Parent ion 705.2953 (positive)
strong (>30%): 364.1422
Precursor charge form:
[2M+Na]+
What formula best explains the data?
C22H19N3O
Peak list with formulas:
364.1422 C22H19N3NaO+
Which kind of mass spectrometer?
Bruker timsTOF Pro 2
Which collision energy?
20/40/60 eV combined
CCS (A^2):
266.0
